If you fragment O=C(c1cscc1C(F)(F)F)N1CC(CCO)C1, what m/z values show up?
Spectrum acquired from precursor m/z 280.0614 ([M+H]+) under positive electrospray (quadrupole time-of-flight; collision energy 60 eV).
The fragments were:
strong (>30%): 178.978 150.983
medium (5-30%): 135.986 130.977 107.011 86.971 81.988
CCS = 152.9
